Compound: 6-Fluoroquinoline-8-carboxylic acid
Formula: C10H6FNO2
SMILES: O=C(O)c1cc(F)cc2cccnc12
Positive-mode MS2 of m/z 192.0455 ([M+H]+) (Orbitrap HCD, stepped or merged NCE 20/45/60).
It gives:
+++ >30%: [146.0401; 164.0507; 174.0353; 192.0457]
++ 5-30%: [126.0338; 144.0444]
+ <5%: [116.0495]
